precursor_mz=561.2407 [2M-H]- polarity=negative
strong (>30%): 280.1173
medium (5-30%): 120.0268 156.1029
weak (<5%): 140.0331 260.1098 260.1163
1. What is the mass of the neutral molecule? 281.1239
2. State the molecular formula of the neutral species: C12H18F3NO3
3. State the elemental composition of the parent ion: C24H35F6N2O6-
4. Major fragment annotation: 260.1098 C12H16F2NO3-, 156.1029 C8H14NO2-, 120.0268 C4H4F2NO-
5. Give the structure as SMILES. O=C(O)CC1(NC(=O)CCC(F)(F)F)CCCCC1
6. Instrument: Bruker timsTOF Pro 2
7. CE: 40 eV
8. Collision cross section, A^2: 224.3
